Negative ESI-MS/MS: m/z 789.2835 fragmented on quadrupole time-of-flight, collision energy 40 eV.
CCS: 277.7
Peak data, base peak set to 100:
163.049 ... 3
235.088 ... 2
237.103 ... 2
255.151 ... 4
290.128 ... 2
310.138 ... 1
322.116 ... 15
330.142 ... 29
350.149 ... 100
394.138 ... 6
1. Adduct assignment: [2M-H]-
2. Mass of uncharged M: 395.1457
3. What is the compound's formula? C19H20F3N3O3
4. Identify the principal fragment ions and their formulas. 394.138 C19H19F3N3O3-; 350.149 C18H19F3N3O-; 163.049 C6H6F3N2-
5. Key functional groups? carboxylic acid; amide; benzene ring; piperidine; pyrazole; trifluoromethyl
6. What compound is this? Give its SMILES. CCn1ncc(C(=O)N2CCC(C(=O)O)(c3ccccc3)CC2)c1C(F)(F)F
7. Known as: 1-[1-ethyl-5-(trifluoromethyl)-1H-pyrazole-4-carbonyl]-4-phenylpiperidine-4-carboxylic acid
